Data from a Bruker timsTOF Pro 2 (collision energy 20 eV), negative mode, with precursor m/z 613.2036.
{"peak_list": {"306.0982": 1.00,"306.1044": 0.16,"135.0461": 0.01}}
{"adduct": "[2M-H]-", "neutral_mass": "307.1056", "formula": "C15H17NO6", "fragments": "306.0982 C15H16NO6-", "groups": "carboxylic acid; amide; benzene ring; morpholine", "smiles": "O=C(O)CC1CN(C(=O)Cc2ccc3c(c2)OCO3)CCO1"}
